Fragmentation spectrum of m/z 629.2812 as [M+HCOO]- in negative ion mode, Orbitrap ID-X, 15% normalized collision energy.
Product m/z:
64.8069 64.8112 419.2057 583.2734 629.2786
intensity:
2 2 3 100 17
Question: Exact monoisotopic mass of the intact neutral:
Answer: 584.2833
Question: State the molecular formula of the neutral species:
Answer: C29H44O12
Question: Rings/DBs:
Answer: 8
Question: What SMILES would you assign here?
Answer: CC1OC(OC2CC(O)C3(CO)C4C(O)CC5(C)C(C6=CC(=O)OC6)CCC5(O)C4CCC3(O)C2)C(O)C(O)C1O
Question: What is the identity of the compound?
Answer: ouabain
Question: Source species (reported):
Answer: Strophanthus kombe, Strophanthus gratus, Acokanthera schimperi, Acokanthera oppositifolia
